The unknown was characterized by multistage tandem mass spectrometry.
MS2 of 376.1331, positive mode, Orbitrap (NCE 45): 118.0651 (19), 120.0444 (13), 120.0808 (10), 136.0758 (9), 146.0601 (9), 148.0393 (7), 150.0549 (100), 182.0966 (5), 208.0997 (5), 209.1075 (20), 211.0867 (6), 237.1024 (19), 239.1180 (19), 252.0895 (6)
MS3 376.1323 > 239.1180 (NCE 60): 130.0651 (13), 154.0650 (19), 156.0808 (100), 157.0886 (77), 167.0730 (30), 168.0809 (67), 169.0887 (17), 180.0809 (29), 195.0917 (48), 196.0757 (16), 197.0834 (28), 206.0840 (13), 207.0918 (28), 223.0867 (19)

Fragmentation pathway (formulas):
C18H22N3O4S+ -(C3H7NO3S)-> C15H15N2O+
- Which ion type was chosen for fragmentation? [M+H]+
- Which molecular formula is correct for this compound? C18H21N3O4S
- Please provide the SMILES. CCNS(=O)(=O)c1ccc2c(c1)N(C(=O)Cc1ccc(OC)cn1)CC2
